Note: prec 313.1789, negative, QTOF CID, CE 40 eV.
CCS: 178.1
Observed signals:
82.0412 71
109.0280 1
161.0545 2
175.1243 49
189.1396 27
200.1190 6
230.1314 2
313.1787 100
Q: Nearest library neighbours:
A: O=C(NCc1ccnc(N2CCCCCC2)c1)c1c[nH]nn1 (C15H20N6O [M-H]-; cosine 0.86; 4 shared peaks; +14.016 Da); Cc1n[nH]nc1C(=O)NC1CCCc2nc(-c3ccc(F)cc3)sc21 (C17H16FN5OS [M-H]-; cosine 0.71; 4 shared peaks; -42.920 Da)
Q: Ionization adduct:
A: [M-H]-
Q: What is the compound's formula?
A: C16H22N6O
Q: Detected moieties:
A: amide, pyridine
Q: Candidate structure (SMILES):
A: n1[nH]nc(C)c1C(=O)NCc1ccnc(N2CCCCCC2)c1
